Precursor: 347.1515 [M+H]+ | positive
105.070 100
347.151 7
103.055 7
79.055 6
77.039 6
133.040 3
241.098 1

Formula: C20H18N4O2
Ion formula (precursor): C20H19N4O2+
Which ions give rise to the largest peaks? 105.070 C8H9+, 103.055 C8H7+, 79.055 C6H7+, 77.039 C6H5+
Structure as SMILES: Cc1ccc(Cn2cccc(NC(=O)c3cc(C#N)cn3C)c2=O)cc1
Instrument: Bruker timsTOF Pro 2
Collision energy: stepped 20/40/60 eV
CCS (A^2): 192.4
